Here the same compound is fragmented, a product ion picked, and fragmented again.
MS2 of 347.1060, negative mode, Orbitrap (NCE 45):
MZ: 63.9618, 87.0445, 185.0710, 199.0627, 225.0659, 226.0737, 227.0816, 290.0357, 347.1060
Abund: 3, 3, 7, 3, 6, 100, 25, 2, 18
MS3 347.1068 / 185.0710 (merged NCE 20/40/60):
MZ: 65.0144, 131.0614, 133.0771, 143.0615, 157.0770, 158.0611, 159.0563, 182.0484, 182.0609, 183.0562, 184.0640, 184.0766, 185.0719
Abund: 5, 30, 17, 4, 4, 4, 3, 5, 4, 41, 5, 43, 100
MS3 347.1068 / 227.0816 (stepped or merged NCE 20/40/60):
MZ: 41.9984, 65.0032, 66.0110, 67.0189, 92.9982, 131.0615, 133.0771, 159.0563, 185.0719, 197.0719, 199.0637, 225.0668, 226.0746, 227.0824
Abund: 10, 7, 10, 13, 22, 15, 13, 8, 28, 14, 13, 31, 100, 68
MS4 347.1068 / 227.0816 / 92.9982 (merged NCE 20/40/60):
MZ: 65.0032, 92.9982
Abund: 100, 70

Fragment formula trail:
C17H19N2O4S-, minus C6H10O3S gives C11H9N2O-
C17H19N2O4S-, minus C4H8O2S gives C13H11N2O2-, minus C8H10N2 gives C5HO2-
- Ionized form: [M-H]-
- Chemical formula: C17H20N2O4S
- Structure, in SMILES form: CC(C)CS(=O)(=O)Nc1ccc2c(c1)N(C(=O)c1ccco1)CC2
